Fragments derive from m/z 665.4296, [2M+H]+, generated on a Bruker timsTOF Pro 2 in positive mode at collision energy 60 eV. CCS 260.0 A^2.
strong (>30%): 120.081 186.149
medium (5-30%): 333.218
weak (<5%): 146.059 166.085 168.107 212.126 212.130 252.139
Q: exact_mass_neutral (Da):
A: 332.2100
Q: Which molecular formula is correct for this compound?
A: C19H28N2O3
Q: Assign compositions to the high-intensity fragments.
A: 333.218 C19H29N2O3+; 186.149 C10H20NO2+; 120.081 C8H10N+
Q: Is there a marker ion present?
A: 120.081 = phenylalanine immonium
Q: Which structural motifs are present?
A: amide, alcohol, primary amine, benzene ring, piperidine
Q: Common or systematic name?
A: (2S)-2-amino-1-{1-ethoxy-3-hydroxy-7-azaspiro[3.5]nonan-7-yl}-3-phenylpropan-1-one
Q: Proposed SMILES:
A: O(CC)C1CC(O)C12CCN(C(=O)C(N)Cc1ccccc1)CC2
